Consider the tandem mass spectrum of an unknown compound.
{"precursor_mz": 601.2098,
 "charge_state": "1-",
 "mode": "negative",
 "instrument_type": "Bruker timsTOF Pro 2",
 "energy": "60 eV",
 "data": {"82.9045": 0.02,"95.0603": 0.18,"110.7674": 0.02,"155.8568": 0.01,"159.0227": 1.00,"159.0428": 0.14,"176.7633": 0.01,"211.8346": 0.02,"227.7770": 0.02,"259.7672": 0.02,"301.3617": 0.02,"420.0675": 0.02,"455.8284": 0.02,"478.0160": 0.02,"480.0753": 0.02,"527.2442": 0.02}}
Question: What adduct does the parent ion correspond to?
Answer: [2M-H]-
Question: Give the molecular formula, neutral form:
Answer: C12H19N3O4S
Question: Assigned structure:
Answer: C1(C(=O)O)C(C)CCCN1S(=O)(=O)c1c(C)cnn1C
